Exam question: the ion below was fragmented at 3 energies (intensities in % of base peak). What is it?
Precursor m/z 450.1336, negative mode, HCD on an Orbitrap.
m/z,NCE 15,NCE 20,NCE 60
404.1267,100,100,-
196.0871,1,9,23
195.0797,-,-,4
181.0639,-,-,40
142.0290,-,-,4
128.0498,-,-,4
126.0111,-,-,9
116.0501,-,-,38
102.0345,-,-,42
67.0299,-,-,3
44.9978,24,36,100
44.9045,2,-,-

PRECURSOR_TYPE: [M+HCOO]-. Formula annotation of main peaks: 404.1267 C22H19ClN5O-; 196.0871 C12H10N3-; 116.0501 C8H6N-; 102.0345 C7H4N-. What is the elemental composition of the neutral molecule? C22H20ClN5O. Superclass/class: Piperazines. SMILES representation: N#Cc1ccc(Cn2cncc2CN2CCN(c3cccc(Cl)c3)C(=O)C2)cc1.
